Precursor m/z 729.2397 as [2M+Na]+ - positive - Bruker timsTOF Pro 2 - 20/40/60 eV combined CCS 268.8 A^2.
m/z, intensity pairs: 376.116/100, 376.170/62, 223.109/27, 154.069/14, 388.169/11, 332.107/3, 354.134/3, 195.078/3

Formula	C20H19NO5
Rdbe	12
Smiles	COC(=O)c1cccc2c1CCCN2C(=O)c1ccc2c(c1)OCCO2
Name	methyl 1-(2,3-dihydro-1,4-benzodioxine-6-carbonyl)-1,2,3,4-tetrahydroquinoline-5-carboxylate
